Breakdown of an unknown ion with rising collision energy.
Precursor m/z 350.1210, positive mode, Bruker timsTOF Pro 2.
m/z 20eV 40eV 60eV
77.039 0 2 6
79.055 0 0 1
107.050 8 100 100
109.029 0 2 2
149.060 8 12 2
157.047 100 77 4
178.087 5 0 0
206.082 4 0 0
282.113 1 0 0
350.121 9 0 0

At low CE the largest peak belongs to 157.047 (C8H7F2O+); by high CE, 107.050 (C7H7O+) is largest.
Q: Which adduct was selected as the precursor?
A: [M+H]+
Q: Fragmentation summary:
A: 157.047 C8H7F2O+, 107.050 C7H7O+
Q: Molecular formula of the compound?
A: C18H17F2NO4
Q: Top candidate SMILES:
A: CC1Oc2ccccc2OC1C(=O)NCc1ccc(OC(F)F)cc1
